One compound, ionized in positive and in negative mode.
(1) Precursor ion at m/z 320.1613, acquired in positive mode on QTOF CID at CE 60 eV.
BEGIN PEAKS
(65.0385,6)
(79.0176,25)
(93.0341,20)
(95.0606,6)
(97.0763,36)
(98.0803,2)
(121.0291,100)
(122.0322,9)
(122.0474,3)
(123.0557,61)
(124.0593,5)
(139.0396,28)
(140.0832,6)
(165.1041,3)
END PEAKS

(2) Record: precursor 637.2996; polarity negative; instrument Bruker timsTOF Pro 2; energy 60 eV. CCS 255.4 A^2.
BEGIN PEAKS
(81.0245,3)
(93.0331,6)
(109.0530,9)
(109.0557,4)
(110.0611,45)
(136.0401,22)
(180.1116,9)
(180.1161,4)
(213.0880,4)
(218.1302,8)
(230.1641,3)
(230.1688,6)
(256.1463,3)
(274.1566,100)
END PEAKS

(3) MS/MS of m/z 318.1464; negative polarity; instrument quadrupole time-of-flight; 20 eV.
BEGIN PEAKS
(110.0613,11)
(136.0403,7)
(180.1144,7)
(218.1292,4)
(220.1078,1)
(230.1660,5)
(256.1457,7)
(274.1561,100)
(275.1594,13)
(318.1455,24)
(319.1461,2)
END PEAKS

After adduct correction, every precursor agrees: 319.1540 from 320.1613 as [M+H]+, 319.1534 from 637.2996 as [2M-H]-, 319.1537 from 318.1464 as [M-H]-.
{"formula": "C16H21N3O4", "fragments": "from the [M+H]+ precursor, 139.0396 C7H7O3+, 123.0557 C6H7N2O+, 121.0291 C7H5O2+, 97.0763 C5H9N2+, 79.0176 C5H3O+", "smiles": "CCCn1nc(C)c(C(=O)NCc2cc(C(=O)O)c(C)o2)c1C"}
